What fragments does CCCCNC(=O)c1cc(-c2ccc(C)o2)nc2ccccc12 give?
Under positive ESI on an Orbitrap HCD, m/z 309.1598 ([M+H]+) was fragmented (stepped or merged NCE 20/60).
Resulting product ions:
high, 30-100% | 309.1595 [C19H21N2O2+]
mid, 5-30% | 167.0729 [C12H9N+], 168.0807 [C12H10N+], 194.0600 [C13H8NO+], 209.0838 [C14H11NO+], 210.0912 [C14H12NO+]
low, 0-5% | 43.0178 [C2H3O+], 166.0651 [C12H8N+], 182.0965 [C13H12N+], 226.0865, 253.0972 [C15H13N2O2+]
